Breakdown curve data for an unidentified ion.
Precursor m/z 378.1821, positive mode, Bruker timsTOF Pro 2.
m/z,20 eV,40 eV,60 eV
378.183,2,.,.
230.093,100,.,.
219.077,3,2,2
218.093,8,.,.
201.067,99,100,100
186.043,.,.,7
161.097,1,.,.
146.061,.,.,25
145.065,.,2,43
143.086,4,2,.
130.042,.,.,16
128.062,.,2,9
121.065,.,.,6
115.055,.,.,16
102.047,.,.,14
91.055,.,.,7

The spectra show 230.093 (C12H12N3O2+) as the strongest signal at low energy, with 201.067 (C11H9N2O2+) taking its place at high energy.
- Ionized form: [M+H]+
- What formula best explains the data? C22H23N3O3
- Tentative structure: c1cc(OC)cc(-c2cc(C(=O)NCC3CCOC3c3ccccc3)[nH]n2)c1
